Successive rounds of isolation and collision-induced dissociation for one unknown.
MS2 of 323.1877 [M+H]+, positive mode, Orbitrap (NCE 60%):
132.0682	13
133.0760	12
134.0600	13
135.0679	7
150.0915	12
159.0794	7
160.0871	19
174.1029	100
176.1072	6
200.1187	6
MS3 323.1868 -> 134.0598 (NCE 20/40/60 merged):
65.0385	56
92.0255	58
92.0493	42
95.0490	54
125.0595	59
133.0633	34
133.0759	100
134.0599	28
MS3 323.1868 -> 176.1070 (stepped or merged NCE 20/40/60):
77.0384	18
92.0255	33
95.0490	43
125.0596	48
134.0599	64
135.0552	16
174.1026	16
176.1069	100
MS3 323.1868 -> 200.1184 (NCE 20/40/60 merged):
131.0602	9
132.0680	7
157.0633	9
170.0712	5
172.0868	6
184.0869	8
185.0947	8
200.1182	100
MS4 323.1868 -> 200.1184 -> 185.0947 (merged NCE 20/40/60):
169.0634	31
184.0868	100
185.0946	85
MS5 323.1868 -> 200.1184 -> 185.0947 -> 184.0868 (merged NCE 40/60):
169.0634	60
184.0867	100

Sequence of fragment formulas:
C19H23N4O+ -(C11H15N3)-> C8H8NO+
C19H23N4O+ -(C8H9N3)-> C11H14NO+
C19H23N4O+ -(C7H9NO)-> C12H14N3+ -(CH3)-> C11H11N3+ -(H)-> C11H10N3+
- MolecularFormula: C19H22N4O
- Propose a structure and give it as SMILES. COc1cccc(N2CCN(c3nc4ccccc4n3C)CC2)c1
